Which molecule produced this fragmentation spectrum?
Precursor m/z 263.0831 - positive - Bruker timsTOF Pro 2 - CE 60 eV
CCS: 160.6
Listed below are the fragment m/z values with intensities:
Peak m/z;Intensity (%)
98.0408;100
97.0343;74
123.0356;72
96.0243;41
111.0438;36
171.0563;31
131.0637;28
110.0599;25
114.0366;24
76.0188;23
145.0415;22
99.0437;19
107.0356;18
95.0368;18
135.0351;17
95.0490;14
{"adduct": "[M+H]+", "fragments": "123.0356 C6H4FN2+; 98.0408 C5H5FN+; 97.0343 C5H4FN+", "formula": "C13H11FN2O3", "groups": "amide, phenol, methoxy, benzene ring, pyridine, aryl fluoride", "smiles": "Fc1cnccc1C(=O)Nc1cc(OC)ccc1O", "name": "3-fluoro-N-(2-hydroxy-5-methoxyphenyl)pyridine-4-carboxamide"}
